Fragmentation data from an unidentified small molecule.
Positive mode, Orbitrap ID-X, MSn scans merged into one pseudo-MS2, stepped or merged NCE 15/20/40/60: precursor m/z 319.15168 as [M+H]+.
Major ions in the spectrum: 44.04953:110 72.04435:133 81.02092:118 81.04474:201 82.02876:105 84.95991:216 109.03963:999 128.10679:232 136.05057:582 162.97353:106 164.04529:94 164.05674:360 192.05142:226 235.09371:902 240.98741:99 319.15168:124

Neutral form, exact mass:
318.1440
Which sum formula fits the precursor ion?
C14H19N6O3+
Assign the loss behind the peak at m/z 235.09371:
C5H8O
Formula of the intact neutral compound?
C14H18N6O3
Identify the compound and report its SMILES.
Cn1ncc2c(=O)n(CC(=O)N3CCOCC3C3CC3)nnc21
